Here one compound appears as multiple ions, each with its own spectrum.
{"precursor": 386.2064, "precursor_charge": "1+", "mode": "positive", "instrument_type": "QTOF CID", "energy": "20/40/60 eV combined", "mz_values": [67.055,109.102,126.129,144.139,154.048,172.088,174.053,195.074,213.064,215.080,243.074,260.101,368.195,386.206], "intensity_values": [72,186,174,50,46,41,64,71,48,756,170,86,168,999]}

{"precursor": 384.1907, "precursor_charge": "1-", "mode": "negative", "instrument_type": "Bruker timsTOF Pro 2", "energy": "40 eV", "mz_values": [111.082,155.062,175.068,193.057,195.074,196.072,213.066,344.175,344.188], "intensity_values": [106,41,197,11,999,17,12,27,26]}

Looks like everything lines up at 385.1991 from 386.2064 as [M+H]+; 385.1980 from 384.1907 as [M-H]- neutral.
FORMULA	C19H26F3N3O2
FRAGMENTS	from the [M-H]- precursor, 195.074 C10H9F2N2-, 175.068 C10H8FN2-, 155.062 C10H7N2-, 111.082 C7H11O-
SMILES	C1CC(C(=O)NCC2(CO)CCCCC2)Cc2c1nc(C)nc2C(F)(F)F
